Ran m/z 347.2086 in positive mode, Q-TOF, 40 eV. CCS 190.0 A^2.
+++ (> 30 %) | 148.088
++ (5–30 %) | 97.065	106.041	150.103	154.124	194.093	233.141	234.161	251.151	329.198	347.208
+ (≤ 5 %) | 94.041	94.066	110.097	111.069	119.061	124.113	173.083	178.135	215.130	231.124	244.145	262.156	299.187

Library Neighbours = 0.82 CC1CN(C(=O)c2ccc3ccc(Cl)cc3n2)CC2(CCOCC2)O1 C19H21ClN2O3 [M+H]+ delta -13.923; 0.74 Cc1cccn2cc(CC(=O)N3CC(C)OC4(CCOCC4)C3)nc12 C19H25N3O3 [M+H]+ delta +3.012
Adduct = [M+H]+
Formula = C18H26N4O3
Precursor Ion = C18H27N4O3+
Fragments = 234.161 C13H20N3O+; 233.141 C12H17N4O+; 194.093 C9H12N3O2+; 148.088 C8H10N3+; 106.041 C5H4N3+
Name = 2-methyl-4-[2-(pyrrolidin-1-yl)pyrimidine-4-carbonyl]-1,9-dioxa-4-azaspiro[5.5]undecane
Smiles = CC1CN(C(=O)c2ccnc(N3CCCC3)n2)CC2(CCOCC2)O1
